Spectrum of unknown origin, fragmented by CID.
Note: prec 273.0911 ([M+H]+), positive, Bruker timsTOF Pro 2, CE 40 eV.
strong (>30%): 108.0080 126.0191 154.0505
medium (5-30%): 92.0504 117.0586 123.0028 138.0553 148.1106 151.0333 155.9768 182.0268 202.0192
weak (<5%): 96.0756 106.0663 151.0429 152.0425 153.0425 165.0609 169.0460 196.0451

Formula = C11H16N2O4S
Smiles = CCn1cc(S(=O)(=O)NCC2CC2)cc1C(=O)O
